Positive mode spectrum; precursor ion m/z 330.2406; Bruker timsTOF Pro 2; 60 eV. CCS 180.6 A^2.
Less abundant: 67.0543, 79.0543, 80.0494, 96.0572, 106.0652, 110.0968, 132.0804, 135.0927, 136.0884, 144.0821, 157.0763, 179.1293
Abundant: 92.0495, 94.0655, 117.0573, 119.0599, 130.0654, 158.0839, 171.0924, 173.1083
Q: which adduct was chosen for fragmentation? [M+H]+. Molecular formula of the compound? C17H27N7. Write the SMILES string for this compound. CC(C)n1nnnc1CN(C)CC1CCN(C)C1c1cccnc1.
